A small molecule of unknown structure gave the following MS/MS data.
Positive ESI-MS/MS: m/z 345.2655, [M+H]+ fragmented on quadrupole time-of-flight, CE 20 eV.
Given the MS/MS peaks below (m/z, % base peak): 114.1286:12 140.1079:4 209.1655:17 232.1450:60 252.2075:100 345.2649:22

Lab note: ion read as [M+H]+, so M = 345.2655 - 1.0073 = 344.2582 Da.
How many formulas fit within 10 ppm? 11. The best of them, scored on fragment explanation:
C17H33FN4O2 -1.5 ppm, 61%
C20H32N4O +1.8 ppm, 92%
C10H30F2N10O +2.9 ppm, 92%
C18H37N2O2P -3.0 ppm, 9%
C17H36N4OS -8.0 ppm, 61%
Tie-break: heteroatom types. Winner C20H32N4O (+1.8 ppm, RDBE 7); runner-up C10H30F2N10O needs more element kinds.
How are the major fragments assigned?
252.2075 C14H26N3O+, loss of C6H7N
232.1450 C13H18N3O+, loss of C7H15N
209.1655 C12H21N2O+, loss of C8H12N2
140.1079 C8H14NO+, loss of C12H19N3
114.1286 C7H16N+, loss of C13H17N3O
Fragment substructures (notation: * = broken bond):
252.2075 *CN1CCC(NC(=O)N(C)C2CCCCC2)CC1
232.1450 *C(=O)NC1CCN(CCc2ccncc2)CC1
140.1079 *C(=O)N(C)C1CCCCC1
114.1286 *N(C)C1CCCCC1
Answer: C20H32N4O, CN(C(=O)NC1CCN(CCc2ccncc2)CC1)C1CCCCC1
